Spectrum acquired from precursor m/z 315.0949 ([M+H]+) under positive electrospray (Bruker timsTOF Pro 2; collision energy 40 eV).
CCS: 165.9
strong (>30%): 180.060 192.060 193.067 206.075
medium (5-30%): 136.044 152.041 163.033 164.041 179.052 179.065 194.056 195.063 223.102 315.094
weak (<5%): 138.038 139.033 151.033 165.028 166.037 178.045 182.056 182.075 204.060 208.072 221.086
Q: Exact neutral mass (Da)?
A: 314.0871
Q: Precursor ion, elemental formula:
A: C12H19N4O2S2+
Q: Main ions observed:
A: 223.102 C10H15N4S+; 206.075 C10H12N3S+; 204.060 C10H10N3S+; 192.060 C9H10N3S+; 180.060 C8H10N3S+; 164.041 C8H8N2S+; 163.033 C8H7N2S+; 136.044 C4H10NO2S+
Q: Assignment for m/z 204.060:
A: C10H10N3S+
Q: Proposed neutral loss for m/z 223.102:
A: C2H4O2S
Q: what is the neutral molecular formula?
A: C12H18N4O2S2
Q: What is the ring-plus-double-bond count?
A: 6
Q: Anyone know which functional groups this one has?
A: aniline nitrogen, sulfonamide, thiophene, pyrimidine
Q: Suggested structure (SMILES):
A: N(CCNS(=O)(=O)CC)c1nc(C)nc2scc(C)c12
